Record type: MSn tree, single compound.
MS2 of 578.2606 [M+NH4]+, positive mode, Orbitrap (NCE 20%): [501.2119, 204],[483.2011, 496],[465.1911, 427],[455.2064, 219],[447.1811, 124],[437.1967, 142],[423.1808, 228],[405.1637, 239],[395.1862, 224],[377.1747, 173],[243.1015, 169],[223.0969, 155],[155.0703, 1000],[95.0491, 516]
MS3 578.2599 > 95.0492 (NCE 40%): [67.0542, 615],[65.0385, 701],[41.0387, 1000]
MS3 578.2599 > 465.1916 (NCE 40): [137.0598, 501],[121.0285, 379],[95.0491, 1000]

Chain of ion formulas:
C29H40NO11+ -(C23H33NO10)-> C6H7O+
C29H40NO11+ -(C2H11NO4)-> C27H29O7+
{"formula": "C29H36O11", "class": "Prenol lipids / Triterpenoids", "smiles": "COC(=O)C(O)C1C(C)(C)C(OC(C)=O)C2(O)C(=O)C1(C)C1CCC3(C)C(c4ccoc4)OC(=O)CC3C13OC23"}
